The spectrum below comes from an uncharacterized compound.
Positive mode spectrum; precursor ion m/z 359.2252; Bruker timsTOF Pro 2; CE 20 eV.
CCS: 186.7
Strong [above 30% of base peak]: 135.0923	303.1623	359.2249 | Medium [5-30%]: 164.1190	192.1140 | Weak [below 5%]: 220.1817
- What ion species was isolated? [M+H]+
- Determine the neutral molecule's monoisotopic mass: 358.2169
- List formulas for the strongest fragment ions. 303.1623 C16H20FN4O+, 192.1140 C10H14N3O+
- What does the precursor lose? C4H8 (butene) to 303.1623
- Formula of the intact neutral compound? C20H27FN4O
- Calculate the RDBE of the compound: 9
- What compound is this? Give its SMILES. CC(C)(C)N(CC(=O)Nc1ccc(F)cc1)Cc1cc2n(n1)CCCC2
